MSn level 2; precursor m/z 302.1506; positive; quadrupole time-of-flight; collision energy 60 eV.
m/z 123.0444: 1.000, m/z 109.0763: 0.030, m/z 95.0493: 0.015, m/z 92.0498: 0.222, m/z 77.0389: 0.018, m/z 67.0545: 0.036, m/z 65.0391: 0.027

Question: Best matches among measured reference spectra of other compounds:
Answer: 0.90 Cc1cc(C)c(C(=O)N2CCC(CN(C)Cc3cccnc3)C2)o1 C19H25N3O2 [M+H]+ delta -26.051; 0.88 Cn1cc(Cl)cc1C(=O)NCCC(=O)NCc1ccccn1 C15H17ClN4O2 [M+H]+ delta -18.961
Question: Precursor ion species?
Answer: [M+H]+
Question: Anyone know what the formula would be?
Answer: C16H19N3O3
Question: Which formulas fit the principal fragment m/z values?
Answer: 123.0444 C7H7O2+; 109.0763 C6H9N2+; 92.0498 C6H6N+; 67.0545 C5H7+
Question: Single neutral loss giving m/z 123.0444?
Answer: C9H13N3O
Question: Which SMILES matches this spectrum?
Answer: Cc1cc(C)c(C(=O)NCCC(=O)NCc2ccccn2)o1
